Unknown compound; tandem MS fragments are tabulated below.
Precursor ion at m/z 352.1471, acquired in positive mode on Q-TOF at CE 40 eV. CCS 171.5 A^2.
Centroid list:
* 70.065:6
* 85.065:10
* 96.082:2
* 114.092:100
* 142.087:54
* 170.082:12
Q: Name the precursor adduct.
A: [M+H]+
Q: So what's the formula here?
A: C14H20F3N3O4
Q: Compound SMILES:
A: O=C(CN1CCCCC(O)C1=O)N1CCN(CC(F)(F)F)C(=O)C1
